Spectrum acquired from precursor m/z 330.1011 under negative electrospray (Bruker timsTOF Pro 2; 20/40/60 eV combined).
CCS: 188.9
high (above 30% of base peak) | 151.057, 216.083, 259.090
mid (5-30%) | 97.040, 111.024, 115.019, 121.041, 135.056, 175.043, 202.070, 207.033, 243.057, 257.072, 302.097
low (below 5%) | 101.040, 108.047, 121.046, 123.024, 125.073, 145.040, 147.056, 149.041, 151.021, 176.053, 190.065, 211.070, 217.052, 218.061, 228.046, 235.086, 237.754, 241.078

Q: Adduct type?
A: [M-H]-
Q: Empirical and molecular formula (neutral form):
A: C15H14FN5O3
Q: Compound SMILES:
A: c1(C)c(CNC(=O)c2cn(CC(N)=O)nn2)oc2ccc(F)cc12
